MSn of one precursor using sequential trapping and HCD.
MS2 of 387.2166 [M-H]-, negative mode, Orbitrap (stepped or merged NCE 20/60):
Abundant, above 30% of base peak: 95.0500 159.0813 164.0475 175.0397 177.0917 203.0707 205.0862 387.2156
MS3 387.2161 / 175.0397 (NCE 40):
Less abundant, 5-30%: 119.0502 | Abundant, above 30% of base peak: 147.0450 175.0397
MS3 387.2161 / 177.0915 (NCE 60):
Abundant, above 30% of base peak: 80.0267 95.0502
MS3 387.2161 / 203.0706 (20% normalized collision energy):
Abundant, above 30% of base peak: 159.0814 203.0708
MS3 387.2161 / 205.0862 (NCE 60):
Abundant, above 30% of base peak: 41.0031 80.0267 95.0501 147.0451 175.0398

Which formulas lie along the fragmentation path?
C23H31O5-, minus C12H18O3 gives C11H13O2-
C23H31O5-, minus C11H20O2 gives C12H11O3-
C23H31O5-, minus C11H18O2 gives C12H13O3-
{"formula": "C23H32O5", "smiles": "c1(C=O)c(C)cc(O)c(CC=C(C)C(O)CC2(C)C(C)CCC(=O)C2C)c1O"}
